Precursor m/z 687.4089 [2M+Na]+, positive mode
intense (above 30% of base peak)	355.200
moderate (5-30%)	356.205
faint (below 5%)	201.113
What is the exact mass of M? 332.2100
Composition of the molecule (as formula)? C19H28N2O3
Write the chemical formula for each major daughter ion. 355.200 C19H28N2NaO3+
Instrument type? Bruker timsTOF Pro 2
Which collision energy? 20/40/60 eV combined
CCS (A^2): 279.1
